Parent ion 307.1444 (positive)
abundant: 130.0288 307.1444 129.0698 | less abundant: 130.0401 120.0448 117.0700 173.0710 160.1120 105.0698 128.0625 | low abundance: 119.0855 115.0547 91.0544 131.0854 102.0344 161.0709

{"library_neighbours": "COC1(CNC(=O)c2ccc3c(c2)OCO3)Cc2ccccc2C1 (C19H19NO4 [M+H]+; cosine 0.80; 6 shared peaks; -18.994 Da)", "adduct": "[M+H]+", "formula": "C19H18N2O2", "diagnostic_ions": "91.0544 = benzyl/tropylium", "rdbe": "12", "groups": "amide, nitrile, benzene ring", "smiles": "CN(CC1Cc2ccccc2CO1)C(=O)c1ccc(C#N)cc1", "instrument": "Orbitrap ID-X", "collision_energy": "NCE 20/30/60 merged"}
